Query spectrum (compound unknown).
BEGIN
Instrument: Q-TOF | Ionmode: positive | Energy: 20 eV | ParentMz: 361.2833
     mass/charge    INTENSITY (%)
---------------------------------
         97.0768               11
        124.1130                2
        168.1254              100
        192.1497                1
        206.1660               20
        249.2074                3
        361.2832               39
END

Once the [M+H]+ adduct is accounted for, M = 361.2833 - 1.0073 = 360.2760 Da.
Candidates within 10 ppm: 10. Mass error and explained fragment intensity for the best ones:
C18H32N8 +2.9 ppm, 100%
C22H36N2O2 -4.6 ppm, 97%
C15H36N8S -6.5 ppm, 83%
C17H36N4O4 +6.6 ppm, 85%
Going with C18H32N8 here - most fragments fit it, +2.9 ppm off, RDBE 7.
Breaking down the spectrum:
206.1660 C12H20N3+, loss of C6H13N5
168.1254 C7H14N5+, loss of C11H19N3
97.0768 C5H9N2+, loss of C13H24N6
Result: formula C18H32N8, SMILES C(c1nnnn1C(C)C)N(C)CC1CCCN(CC)C1c1cnn(C)c1
